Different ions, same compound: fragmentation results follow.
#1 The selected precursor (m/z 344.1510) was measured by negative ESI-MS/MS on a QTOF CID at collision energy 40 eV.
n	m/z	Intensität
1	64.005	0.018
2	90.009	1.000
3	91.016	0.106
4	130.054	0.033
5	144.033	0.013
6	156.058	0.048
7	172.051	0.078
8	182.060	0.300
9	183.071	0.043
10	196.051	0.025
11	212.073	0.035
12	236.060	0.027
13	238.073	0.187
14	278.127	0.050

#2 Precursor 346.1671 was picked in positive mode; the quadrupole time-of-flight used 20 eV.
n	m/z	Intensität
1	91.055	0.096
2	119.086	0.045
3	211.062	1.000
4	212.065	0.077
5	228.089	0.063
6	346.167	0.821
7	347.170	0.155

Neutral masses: 345.1583 from 344.1510 as [M-H]-; 345.1598 from 346.1671 as [M+H]+.
Q: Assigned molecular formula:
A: C20H19N5O
Q: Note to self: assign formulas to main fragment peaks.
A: from the [M+H]+ precursor, 228.089 C11H10N5O+; 211.062 C11H7N4O+; 119.086 C9H11+; 91.055 C7H7+
Q: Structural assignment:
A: CC(CNC(=O)c1ccc(-n2ncc(C#N)c2N)cc1)c1ccccc1
